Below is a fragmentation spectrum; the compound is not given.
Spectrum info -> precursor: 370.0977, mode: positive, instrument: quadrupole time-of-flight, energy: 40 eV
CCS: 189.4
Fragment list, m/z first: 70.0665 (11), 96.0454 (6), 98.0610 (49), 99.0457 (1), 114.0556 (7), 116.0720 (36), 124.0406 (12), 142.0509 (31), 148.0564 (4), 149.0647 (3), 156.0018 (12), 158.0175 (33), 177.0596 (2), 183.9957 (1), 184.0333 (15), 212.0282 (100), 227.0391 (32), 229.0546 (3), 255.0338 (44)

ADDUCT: [M+H]+
FORMULA: C16H17ClFN3O4
NAME: 1-{[1-(3-chloro-4-fluorophenyl)-2-oxopyrrolidin-3-yl]carbamoyl}pyrrolidine-3-carboxylic acid
SMILES: O=C(O)C1CCN(C(=O)NC2CCN(c3ccc(F)c(Cl)c3)C2=O)C1
